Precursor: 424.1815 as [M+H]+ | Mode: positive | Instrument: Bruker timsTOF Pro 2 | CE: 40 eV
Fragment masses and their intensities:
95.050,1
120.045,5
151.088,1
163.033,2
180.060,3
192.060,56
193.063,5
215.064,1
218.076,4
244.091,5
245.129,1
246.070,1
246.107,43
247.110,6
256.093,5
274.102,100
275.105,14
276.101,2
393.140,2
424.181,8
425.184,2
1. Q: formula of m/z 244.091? C13H14N3S+
2. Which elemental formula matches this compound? C22H25N5O2S
3. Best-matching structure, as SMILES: CNC(=O)c1ccc(NC(=O)C2CCN(c3ncnc4sc(C)c(C)c34)CC2)cc1
